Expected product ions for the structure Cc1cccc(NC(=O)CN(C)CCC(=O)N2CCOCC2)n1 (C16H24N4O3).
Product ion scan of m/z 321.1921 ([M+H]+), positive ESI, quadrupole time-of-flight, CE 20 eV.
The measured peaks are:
mass:
321.1932 192.1138 149.0717 185.1294 180.1140 173.1292 121.0767 142.0871
Height:
100 52 48 42 13 8 5 4
ann:
[C16H25N4O3+] [C10H14N3O+] [C8H9N2O+] [C9H17N2O2+] [C9H14N3O+] [C8H17N2O2+] [C7H9N2+] [C7H12NO2+]
CCS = 177.0
